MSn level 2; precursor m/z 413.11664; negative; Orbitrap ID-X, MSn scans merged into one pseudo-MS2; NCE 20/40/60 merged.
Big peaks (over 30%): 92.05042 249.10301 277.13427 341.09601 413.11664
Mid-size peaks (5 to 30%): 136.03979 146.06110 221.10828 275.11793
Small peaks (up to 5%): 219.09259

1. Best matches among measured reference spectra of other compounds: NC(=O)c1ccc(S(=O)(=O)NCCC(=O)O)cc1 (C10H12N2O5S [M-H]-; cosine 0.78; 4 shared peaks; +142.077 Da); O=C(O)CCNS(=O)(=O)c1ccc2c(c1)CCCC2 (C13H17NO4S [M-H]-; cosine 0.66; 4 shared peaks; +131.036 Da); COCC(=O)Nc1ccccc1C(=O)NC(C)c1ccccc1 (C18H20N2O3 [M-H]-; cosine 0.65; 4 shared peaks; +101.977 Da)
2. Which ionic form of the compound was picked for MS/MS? [M-H]-
3. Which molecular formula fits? C21H22N2O5S
4. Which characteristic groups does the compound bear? ester, lactam, aniline nitrogen, sulfonamide, benzene ring
5. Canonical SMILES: CCOC(=O)c1ccccc1NS(=O)(=O)c1cc2c3c(c1)CCC(=O)N3CCC2
